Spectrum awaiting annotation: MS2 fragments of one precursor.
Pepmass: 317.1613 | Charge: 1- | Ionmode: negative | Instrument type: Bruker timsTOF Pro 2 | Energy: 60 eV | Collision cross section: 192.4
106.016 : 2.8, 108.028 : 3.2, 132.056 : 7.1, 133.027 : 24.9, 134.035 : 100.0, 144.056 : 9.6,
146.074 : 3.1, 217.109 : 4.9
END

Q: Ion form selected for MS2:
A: [M-H]-
Q: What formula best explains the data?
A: C16H22N4O3
Q: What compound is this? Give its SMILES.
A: CC(C)C(O)C(=O)N1CCC(n2c(=O)[nH]c3cccnc32)CC1
